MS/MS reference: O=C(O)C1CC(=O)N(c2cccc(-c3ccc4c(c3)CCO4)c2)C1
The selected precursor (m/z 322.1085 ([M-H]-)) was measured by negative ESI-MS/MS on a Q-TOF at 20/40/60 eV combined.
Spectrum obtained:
ProductMz	Int.	Annotation
99.0092	0.24	C4H3O3-
210.0930	0.09	C14H12NO-
236.0722	0.07	C15H10NO2-
264.1029	0.03	C17H14NO2-
278.1192	0.76	C18H16NO2-
292.0988	0.11	C18H14NO3-
322.1093	1.00	C19H16NO4-
CCS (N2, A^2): 191.9
